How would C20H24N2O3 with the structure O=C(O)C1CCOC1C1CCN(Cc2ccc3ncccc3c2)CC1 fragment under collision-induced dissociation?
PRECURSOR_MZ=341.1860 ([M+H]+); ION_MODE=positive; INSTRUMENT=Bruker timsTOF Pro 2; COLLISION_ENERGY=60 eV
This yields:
large at m/z 142.0660 [C10H8N+].
medium at m/z 115.0552 [C9H7+]	116.0503 [C8H6N+]	141.0584 [C10H7N+].
